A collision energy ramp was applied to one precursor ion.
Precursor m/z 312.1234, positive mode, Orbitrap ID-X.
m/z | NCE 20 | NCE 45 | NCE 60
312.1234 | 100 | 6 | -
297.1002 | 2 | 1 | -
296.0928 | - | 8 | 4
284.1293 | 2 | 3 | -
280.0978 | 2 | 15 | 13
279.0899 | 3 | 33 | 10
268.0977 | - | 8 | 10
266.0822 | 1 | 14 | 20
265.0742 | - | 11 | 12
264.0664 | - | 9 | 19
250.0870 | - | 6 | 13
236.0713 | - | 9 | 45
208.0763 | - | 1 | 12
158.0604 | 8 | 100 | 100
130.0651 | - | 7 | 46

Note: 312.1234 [C18H18NO4+] is the top peak at low CE, replaced by 158.0604 [C10H8NO+] once the energy is high.
The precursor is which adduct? [M+H]+. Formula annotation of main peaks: 280.0978 C17H14NO3+; 279.0899 C17H13NO3+; 266.0822 C16H12NO3+; 265.0742 C16H11NO3+; 264.0664 C16H10NO3+; 250.0870 C16H12NO2+; 236.0713 C15H10NO2+; 158.0604 C10H8NO+. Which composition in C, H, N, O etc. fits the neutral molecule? C18H17NO4. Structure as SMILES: COc1cc(OC)c(C=C2C(=O)Nc3ccccc32)c(OC)c1.
